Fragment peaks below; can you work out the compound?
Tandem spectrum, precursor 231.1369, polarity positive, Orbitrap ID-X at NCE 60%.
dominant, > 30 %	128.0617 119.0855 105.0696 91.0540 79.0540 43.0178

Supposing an [M+H-2H2O]+ ion, M works out to 231.1369 + 35.0139 = 266.1508 Da.
Mass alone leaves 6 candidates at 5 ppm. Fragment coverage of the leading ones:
C9H23N4O3P -0.1 ppm, 100%
C10H23ClN4O2 -0.8 ppm, 12%
C8H19FN6O3 +1.8 ppm, 100%
C15H22O4 -4.0 ppm, 100%
Tie-break: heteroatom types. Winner C15H22O4 (-4.0 ppm, RDBE 5); runner-up C9H23N4O3P needs more element kinds.
So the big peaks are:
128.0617 C10H8+, loss of C5H11O2
119.0855 C9H11+, loss of C6H8O2
105.0696 C8H9+, loss of C7H10O2
91.0540 C7H7+, loss of C8H12O2
79.0540 C6H7+, loss of C9H12O2
Classification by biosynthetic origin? Terpenoids > Sesquiterpenoids
Annotated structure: Zedoalactone c (C15H22O4), CC1=C2CC3C(CCC3(C)O)C(C)(O)CC2OC1=O
